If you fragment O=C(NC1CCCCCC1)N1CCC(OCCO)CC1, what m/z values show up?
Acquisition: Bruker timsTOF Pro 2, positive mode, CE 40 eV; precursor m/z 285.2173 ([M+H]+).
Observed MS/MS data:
tall (> 30 %): [84.081]
medium (5–30 %): [128.072,146.118]
short (≤ 5 %): [110.060]
CCS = 168.6
